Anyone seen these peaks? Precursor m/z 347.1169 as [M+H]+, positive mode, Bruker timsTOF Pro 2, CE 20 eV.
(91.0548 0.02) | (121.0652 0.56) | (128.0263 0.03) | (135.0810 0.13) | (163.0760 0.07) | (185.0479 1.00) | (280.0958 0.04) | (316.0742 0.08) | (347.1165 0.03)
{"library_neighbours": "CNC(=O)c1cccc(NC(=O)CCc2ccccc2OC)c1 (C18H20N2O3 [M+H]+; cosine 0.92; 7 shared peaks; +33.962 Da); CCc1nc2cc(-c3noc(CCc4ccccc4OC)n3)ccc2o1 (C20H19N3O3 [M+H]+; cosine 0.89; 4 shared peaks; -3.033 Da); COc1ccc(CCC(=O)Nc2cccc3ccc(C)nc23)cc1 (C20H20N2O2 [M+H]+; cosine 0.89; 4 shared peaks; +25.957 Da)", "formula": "C18H19ClN2O3", "fragments": "316.0742 C17H15ClNO3+, 185.0479 C8H10ClN2O+, 163.0760 C10H11O2+, 135.0810 C9H11O+, 121.0652 C8H9O+", "diagnostic_ions": "91.0548 = benzyl/tropylium", "smiles": "CNC(=O)c1ccc(Cl)c(NC(=O)CCc2ccccc2OC)c1"}
